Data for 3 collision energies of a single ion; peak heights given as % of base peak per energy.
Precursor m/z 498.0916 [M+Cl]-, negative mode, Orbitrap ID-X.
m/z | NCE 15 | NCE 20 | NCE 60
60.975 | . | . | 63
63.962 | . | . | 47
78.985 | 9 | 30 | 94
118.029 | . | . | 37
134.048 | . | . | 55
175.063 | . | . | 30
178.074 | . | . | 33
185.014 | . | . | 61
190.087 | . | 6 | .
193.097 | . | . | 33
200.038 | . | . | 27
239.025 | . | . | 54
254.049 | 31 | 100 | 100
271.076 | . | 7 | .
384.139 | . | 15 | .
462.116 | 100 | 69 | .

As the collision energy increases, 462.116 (C21H24N3O5S2-) gives way to 254.049 (C11H12NO4S-) as the dominant ion.
Fragments: 462.116 C21H24N3O5S2-; 384.139 C20H22N3O3S-; 254.049 C11H12NO4S-; 200.038 C8H10NO3S-; 193.097 C10H13N2O2-; 78.985 CH3O2S-; 63.962 O2S-; 60.975 CHOS-
Formula: C21H25N3O5S2
Smiles: COc1ccc(N(C(C)C(=O)NN=Cc2ccc(OC3CSC3)cc2)S(C)(=O)=O)cc1
